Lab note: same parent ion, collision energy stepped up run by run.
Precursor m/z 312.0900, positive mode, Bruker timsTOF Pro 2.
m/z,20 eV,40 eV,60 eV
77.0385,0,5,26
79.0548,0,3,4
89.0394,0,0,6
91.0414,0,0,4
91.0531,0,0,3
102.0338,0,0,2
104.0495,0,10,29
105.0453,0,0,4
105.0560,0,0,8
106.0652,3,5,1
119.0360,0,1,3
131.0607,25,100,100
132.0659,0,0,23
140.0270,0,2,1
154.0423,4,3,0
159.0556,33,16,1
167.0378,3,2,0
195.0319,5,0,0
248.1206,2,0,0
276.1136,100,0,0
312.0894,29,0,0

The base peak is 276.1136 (C17H14N3O+) when the collision energy is low and 131.0607 (C8H7N2+) when it is high.
Note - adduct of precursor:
[M+H-H2O]+
Annotate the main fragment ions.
276.1136 C17H14N3O+; 159.0556 C9H7N2O+; 131.0607 C8H7N2+; 104.0495 C7H6N+; 77.0385 C6H5+
Give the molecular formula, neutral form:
C17H16ClN3O2
Report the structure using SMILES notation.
Cc1ccccc1-c1nnc(CNc2cc(CO)ccc2Cl)o1
